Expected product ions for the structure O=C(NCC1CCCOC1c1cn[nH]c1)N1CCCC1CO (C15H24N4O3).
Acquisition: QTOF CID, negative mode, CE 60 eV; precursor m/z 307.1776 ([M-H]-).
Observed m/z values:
strong (>30%): 106.0543
medium (5-30%): 105.0457 133.0772 151.0871
weak (<5%): 121.0760
